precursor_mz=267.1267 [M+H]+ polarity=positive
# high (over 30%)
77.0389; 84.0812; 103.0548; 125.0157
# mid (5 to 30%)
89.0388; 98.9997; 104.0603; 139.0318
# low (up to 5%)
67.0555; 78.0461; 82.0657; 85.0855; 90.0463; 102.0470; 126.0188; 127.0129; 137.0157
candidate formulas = C10H20FN2O3P (-0.5 ppm), C14H19ClN2O (+3.1 ppm), C13H24Cl2O (-3.7 ppm); 18 CHNOPSFCl formulas within 10 ppm
formula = C14H19ClN2O
fragments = 139.0318 C8H8Cl+, 125.0157 C7H6Cl+, 103.0548 C8H7+, 102.0470 C8H6+, 89.0388 C7H5+, 84.0812 C5H10N+, 82.0657 C5H8N+, 77.0389 C6H5+
diagnostic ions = 125.0157 = chlorobenzyl, 84.0812 = tetrahydropyridinium (piperidine type), 77.0389 = phenyl
smiles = NC1CCCN(C(=O)CCc2ccccc2Cl)C1
instrument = Bruker timsTOF Pro 2
collision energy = 60 eV
ccs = 156.0
